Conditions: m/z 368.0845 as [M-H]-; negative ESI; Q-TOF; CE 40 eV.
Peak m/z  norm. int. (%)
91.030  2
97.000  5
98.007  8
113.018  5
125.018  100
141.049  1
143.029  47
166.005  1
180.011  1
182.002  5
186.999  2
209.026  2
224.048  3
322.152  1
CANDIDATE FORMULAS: C16H20ClN3O3S (+1.0 ppm), C16H17ClFN3O4 (+7.1 ppm), C10H9F6N9 (+8.8 ppm), C27H12FN (-9.8 ppm); 132 CHNOPSFCl formulas within 10 ppm
FORMULA: C16H20ClN3O3S
FRAGMENTS: 182.002 C8H5ClNO2-; 143.029 C5H7N2OS-; 125.018 C5H5N2S-; 113.018 C4H5N2S-; 98.007 C4H4NS-
SMILES: COc1cc(Cl)c(C)cc1NC(=O)C(C)Sc1ncc(CO)n1C
